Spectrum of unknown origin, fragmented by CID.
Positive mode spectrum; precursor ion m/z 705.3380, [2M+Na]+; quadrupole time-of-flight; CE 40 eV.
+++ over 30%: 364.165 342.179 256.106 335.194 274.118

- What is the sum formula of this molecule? C19H23N3O3
- Write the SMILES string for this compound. CC(CNC(=O)c1ccnn1C1CCCC1)(C(=O)O)c1ccccc1
